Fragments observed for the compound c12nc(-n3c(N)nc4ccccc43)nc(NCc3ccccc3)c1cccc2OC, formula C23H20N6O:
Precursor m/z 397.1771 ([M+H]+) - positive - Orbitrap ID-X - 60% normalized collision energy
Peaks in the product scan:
<peaks>
* 65.0383, 0.03
* 91.0538, 1.00 [C7H7+]
* 133.0631, 0.32 [C7H7N3+]
* 134.0709, 0.11 [C7H8N3+]
* 145.0394, 0.02
* 159.0662, 0.04
* 249.0899, 0.02
* 250.0867, 0.03
* 260.0930, 0.02 [C15H10N5+]
* 276.1126, 0.04
* 277.1201, 0.05 [C15H13N6+]
* 287.1045, 0.03 [C16H11N6+]
* 291.0993, 0.04 [C15H11N6O+]
* 305.1149, 0.17 [C16H13N6O+]
* 341.1400, 0.06
* 381.1463, 0.04 [C22H17N6O+]
* 382.1545, 0.03 [C22H18N6O+]
</peaks>
